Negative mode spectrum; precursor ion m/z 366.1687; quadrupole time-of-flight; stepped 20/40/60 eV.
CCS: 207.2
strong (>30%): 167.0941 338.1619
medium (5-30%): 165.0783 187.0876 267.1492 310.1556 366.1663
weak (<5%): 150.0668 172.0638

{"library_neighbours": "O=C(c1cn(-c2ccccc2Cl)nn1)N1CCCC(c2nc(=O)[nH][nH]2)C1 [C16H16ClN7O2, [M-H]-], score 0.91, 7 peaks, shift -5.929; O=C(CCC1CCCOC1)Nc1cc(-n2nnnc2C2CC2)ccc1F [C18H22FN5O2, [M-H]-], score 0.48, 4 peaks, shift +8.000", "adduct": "[M-H]-", "formula": "C18H21N7O2", "fragments": "167.0941 C7H11N4O-; 165.0783 C7H9N4O-", "smiles": "c1cccc(CC)c1-n1cc(C(=O)N2CCCC(c3nc(=O)[nH][nH]3)C2)nn1", "name": "5-{1-[1-(2-ethylphenyl)-1H-1,2,3-triazole-4-carbonyl]piperidin-3-yl}-2,3-dihydro-1H-1,2,4-triazol-3-one"}
